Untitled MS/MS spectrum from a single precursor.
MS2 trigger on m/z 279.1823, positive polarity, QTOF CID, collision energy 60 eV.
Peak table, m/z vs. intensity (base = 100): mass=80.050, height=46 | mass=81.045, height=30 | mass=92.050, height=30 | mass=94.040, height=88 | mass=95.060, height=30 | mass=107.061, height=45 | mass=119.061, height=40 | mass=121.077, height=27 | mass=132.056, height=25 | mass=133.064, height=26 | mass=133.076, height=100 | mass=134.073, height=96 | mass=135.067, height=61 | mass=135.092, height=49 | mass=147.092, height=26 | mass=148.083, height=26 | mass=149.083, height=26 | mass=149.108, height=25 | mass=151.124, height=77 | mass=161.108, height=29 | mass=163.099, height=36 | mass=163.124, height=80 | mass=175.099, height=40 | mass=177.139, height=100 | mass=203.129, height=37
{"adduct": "[M+H]+", "formula": "C14H22N4O2", "smiles": "CCN1C(C)CN(c2ccnc(C(=O)OC)n2)CC1C"}
